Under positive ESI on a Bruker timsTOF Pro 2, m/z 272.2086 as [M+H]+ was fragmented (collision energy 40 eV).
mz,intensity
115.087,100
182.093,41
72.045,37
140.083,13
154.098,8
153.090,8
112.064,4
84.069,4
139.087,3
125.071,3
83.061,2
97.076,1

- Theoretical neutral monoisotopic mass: 271.2008
- Which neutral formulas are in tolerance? C12H25N5O2 (+1.8 ppm)
- Formula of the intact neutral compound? C12H25N5O2
- Assign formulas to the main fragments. 182.093 C8H12N3O2+; 115.087 C5H11N2O+; 72.045 C3H6NO+
- Going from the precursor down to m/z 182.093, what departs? C4H14N2
- Annotation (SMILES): C1CN(CCNC(=O)N(C)C)CCN1C(=O)N(C)C
